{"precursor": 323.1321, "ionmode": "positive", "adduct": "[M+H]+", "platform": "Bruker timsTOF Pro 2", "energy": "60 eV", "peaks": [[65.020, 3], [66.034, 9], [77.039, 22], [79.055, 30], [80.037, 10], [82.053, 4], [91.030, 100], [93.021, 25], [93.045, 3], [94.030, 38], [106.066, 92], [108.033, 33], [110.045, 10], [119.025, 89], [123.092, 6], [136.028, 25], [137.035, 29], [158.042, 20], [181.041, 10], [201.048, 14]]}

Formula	C15H16F2N4O2
Groups	urea; pyridine
Smiles	n1c(NC(=O)NCc2cccc(C)n2)cccc1OCC(F)F
